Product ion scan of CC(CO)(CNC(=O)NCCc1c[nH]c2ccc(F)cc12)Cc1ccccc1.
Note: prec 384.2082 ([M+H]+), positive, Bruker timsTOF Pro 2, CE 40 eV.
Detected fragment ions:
91.0542 134
105.0699 21
117.0702 46
145.1018 234
162.0721 999
180.1390 86
